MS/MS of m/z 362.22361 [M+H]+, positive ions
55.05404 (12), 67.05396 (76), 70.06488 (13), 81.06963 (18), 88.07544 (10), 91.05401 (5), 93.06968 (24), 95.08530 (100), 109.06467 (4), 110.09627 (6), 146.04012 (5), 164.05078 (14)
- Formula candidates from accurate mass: C20H28FN3O2 (-0.6 ppm), C15H28F5N3O (+3.0 ppm), C15H31F4N3S (-3.2 ppm), C17H29F2N3O3 (-3.8 ppm); 15 CHNOPSFCl formulas within 5 ppm
- Proposed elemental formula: C20H28FN3O2
- Write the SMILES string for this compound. O=C(NCC(c1ccccc1F)N1CCOCC1)N1CCC(C2CC2)C1
- MS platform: Orbitrap ID-X
- Energy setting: NCE 60%
